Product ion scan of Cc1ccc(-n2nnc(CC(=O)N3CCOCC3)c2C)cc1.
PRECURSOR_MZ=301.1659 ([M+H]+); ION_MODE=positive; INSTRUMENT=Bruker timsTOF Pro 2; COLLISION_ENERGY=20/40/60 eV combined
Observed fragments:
70.030 [3] C3H4NO+; 88.077 [4] C4H10NO+; 91.055 [5] C7H7+; 114.056 [20] C5H8NO2+; 132.082 [2]; 142.067 [3]; 143.074 [14]; 156.081 [3]; 157.090 [6]; 158.097 [100]; 186.092 [5]; 231.149 [2]; 273.160 [4]; 301.167 [30] C16H21N4O2+
Collision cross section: 175.3
